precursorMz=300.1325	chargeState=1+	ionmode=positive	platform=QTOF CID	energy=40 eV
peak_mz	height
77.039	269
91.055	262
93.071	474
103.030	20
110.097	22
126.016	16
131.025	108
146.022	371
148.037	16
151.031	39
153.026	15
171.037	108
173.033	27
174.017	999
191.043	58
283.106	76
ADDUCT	[M+H]+
FORMULA	C14H16F3N3O
SMILES	NCC12CCC(CC1)N2C(=O)c1cnccc1C(F)(F)F
